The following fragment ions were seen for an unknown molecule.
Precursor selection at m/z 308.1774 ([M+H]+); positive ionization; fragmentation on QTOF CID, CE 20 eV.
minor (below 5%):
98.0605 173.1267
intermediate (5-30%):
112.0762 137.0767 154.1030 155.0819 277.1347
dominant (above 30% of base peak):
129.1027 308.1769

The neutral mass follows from [M+H]+ as 308.1774 - 1.0073 = 307.1701 Da.
For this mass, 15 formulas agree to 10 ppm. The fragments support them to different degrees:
C16H22FN3O2 +1.7 ppm, 99%
C13H23F2N3O3 -2.0 ppm, 91%
C9H19F2N9O +6.7 ppm, 96%
C11H25N5O3S +7.5 ppm, 89%
Scoring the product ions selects C16H22FN3O2 (mass error +1.7 ppm, RDBE 7).
Product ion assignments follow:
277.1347 C15H18FN2O2+, loss of methylamine (CH5N)
155.0819 C7H11N2O2+, loss of C9H12FN
154.1030 C9H13FN+, loss of C7H10N2O2
137.0767 C9H10F+, loss of C7H13N3O2
129.1027 C6H13N2O+, loss of C10H10FNO
112.0762 C6H10NO+, loss of C10H13FN2O
98.0605 C5H8NO+, loss of C11H15FN2O
Match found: C16H22FN3O2 / Cc1cc(F)ccc1CCNC(=O)NC1CCC(=O)N(C)C1
